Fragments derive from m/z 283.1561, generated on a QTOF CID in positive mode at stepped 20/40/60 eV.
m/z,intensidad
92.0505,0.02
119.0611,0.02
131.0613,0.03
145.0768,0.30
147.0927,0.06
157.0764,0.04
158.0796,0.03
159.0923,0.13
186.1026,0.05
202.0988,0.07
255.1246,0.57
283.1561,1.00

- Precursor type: [M+H]+
- Losses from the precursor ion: C2H4 (ethylene) to 255.1246
- Candidate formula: C16H18N4O
- Connectivity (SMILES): CCc1nc2ccccc2n1Cc1noc(C2CCC2)n1
- Compound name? 1-[(5-cyclobutyl-1,2,4-oxadiazol-3-yl)methyl]-2-ethyl-1H-1,3-benzodiazole
